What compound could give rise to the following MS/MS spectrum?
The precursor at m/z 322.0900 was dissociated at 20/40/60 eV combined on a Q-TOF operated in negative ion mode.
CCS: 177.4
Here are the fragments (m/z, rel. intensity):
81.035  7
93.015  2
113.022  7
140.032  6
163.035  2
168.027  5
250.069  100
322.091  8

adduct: [M-H]-
neutral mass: 323.0969
formula: C16H15F2NO4
rdbe: 9
smiles: Cc1cc(C(=O)N(CCC(=O)O)Cc2ccc(F)c(F)c2)co1
